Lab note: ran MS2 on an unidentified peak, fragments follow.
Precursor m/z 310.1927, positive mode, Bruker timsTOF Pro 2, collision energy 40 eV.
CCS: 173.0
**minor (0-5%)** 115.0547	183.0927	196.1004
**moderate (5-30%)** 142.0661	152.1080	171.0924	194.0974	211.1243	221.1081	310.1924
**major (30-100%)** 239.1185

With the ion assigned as [M+H]+, the free molecule has mass 310.1927 - 1.0073 = 309.1854.
Formula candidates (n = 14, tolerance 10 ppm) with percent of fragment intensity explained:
C19H23N3O +4.2 ppm, 100%
C9H21F2N9O +5.5 ppm, 85%
C11H27N5O3S +6.3 ppm, 76%
C14H23F4N3 +8.5 ppm, 46%
best_formula=C19H23N3O ppm_error=+4.2 rdbe=10
Explained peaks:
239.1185 C15H15N2O+, loss of pyrrolidine (C4H9N)
221.1081 C15H13N2+, loss of C4H11NO
211.1243 C14H15N2+, loss of C5H9NO
194.0974 C14H12N+, loss of C5H12N2O
171.0924 C11H11N2+, loss of C8H13NO
152.1080 C9H14NO+, loss of C10H10N2
142.0661 C10H8N+, loss of C9H16N2O
Record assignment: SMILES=c1ccc2nc(N3CCC(C(=O)N4CCCC4)C3)c(C)cc2c1; formula=C19H23N3O
